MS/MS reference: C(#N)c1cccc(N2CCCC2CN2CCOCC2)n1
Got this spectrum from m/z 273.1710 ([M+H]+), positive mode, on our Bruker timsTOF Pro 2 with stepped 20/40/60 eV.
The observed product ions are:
- INTENSE (over 30%): 186.1036 [C11H12N3+]
- MODERATE (5 to 30%): 103.0296 [C6H3N2+] / 132.0561 [C7H6N3+] / 144.0563 [C8H6N3+] / 158.0717 [C9H8N3+] / 273.1715 [C15H21N4O+]
- FAINT (up to 5%): 76.0189 [C5H2N+]
CCS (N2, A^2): 160.3
